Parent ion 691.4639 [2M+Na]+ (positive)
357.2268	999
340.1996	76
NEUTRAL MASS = 334.2369
FORMULA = C18H30N4O2
INSTRUMENT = Bruker timsTOF Pro 2
COLLISION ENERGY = 60 eV
CCS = 254.9
